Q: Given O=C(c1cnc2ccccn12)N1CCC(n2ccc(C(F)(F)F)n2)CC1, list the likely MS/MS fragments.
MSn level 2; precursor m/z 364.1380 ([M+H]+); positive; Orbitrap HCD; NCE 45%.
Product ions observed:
tall (above 30% of base peak)	228.1134; 174.0663; 145.0395
medium (5-30%)	364.1376; 167.1179; 147.0553; 124.1120; 119.0603; 106.0650; 67.0541
short (below 5%)	324.1259; 246.0851; 241.0526; 215.0732; 82.0649
